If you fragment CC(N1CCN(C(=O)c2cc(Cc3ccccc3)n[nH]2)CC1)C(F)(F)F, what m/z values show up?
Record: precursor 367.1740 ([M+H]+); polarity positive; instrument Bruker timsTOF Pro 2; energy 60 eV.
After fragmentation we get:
(79.018 100) "C5H3O+" / (185.071 75) "C11H9N2O+" / (107.024 12) "C5H3N2O+" / (140.069 8) "C5H9F3N+" / (128.062 5) / (184.087 5) "C11H10N3+" / (91.055 4) "C7H7+" / (183.110 3) "C7H14F3N2+" / (120.062 3) "C5H8F2N+" / (127.054 2)
